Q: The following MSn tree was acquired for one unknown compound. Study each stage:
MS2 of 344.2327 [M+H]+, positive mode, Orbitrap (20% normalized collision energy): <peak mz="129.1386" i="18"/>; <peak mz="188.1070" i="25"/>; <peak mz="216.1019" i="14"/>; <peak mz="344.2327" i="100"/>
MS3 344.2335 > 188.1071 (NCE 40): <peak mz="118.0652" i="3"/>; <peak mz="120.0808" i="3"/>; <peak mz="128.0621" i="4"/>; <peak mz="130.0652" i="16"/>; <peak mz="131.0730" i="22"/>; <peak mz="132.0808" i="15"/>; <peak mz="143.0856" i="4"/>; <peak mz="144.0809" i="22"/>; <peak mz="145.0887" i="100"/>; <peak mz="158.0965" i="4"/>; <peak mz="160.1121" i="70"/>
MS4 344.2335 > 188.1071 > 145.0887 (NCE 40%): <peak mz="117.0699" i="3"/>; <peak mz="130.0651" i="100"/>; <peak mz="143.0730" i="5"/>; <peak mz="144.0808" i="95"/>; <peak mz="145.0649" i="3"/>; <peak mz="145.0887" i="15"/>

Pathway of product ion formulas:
C20H30N3O2+ -(C8H16N2O)-> C12H14NO+ -(C2H3O)-> C10H11N+
Identify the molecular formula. C20H29N3O2. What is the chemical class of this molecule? Carboxylic acids and derivatives / Amino acids, peptides, and analogues. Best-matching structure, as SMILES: CC1(C)C(=O)N(CC(=O)N2CCN(CCC)CC2)c2ccc(C)cc21. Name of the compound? 3,3,5-TRIMETHYL-1-[2-OXO-2-(4-PROPYLPIPERAZIN-1-YL)ETHYL]-2,3-DIHYDRO-1H-INDOL-2-ONE.
